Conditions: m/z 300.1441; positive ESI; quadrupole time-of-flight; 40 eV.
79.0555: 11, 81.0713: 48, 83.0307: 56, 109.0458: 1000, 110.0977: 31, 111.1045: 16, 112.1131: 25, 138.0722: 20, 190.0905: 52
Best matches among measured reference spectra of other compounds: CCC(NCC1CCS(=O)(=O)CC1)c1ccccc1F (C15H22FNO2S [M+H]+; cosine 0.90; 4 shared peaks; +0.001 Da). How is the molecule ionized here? [M+H]+. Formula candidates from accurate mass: C12H23F2NO3S (+0.5 ppm), C9H22ClN5O4 (+2.6 ppm), C15H22FNO2S (+4.3 ppm), C8H19F2N7OS (+9.5 ppm); 23 CHNOPSFCl formulas within 10 ppm. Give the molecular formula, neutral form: C15H22FNO2S. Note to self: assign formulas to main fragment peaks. 190.0905 C8H16NO2S+; 110.0977 C7H12N+; 109.0458 C7H6F+; 81.0713 C6H9+. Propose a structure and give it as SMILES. CN(Cc1cccc(F)c1)C1CCCCC1S(C)(=O)=O.
